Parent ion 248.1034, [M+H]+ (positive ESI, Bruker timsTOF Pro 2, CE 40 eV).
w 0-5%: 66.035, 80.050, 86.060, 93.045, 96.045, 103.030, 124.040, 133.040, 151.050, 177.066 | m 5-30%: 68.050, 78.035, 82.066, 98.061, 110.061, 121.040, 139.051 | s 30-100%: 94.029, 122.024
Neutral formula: C12H13N3O3. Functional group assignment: amide; phenol; pyridine. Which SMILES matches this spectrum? Cc1noc(C)c1CNC(=O)c1ccc(O)nc1.
